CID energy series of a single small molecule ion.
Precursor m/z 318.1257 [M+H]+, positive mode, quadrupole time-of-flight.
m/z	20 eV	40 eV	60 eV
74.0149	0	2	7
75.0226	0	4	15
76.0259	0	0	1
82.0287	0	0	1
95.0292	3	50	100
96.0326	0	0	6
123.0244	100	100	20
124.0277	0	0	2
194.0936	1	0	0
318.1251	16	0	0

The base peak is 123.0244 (C7H4FO+) when the collision energy is low and 95.0292 (C6H4F+) when it is high.
1. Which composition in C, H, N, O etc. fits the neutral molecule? C16H16FN3O3
2. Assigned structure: Cc1cc(C(=O)N2CCN(C(=O)c3cccc(F)c3)CC2)on1
